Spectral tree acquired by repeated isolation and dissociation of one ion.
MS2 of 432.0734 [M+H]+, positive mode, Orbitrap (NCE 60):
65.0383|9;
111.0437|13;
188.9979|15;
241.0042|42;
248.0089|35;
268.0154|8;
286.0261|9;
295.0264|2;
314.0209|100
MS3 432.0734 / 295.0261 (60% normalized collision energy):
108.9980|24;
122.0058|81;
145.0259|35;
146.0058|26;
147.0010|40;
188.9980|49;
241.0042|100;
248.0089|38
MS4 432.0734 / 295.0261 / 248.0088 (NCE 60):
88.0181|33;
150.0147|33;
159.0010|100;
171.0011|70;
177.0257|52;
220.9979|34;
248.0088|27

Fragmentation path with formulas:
C19H13F3N5O2S+, minus C7H7NO2 gives C12H6F3N4S+, minus CH2FN gives C11H4F2N3S+
formula: C19H12F3N5O2S
smiles: O=C(NN=Cc1cccc(O)c1)c1cc2nc(-c3cccs3)cc(C(F)(F)F)n2n1
